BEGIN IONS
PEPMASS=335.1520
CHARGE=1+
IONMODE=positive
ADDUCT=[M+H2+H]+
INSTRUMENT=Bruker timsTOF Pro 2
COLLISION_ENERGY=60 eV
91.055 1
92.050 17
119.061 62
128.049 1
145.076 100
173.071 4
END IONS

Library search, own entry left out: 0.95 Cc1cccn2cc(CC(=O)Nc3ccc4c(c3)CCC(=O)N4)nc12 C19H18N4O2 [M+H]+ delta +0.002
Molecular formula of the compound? C16H20N4O2S
Peak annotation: 173.071 C10H9N2O+; 145.076 C9H9N2+; 119.061 C7H7N2+; 92.050 C6H6N+
Structural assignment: COCc1ncsc1C(=O)N1CCN(c2cc(C)ccn2)CC1
What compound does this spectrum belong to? 1-[4-(methoxymethyl)-1,3-thiazole-5-carbonyl]-4-(4-methylpyridin-2-yl)piperazine
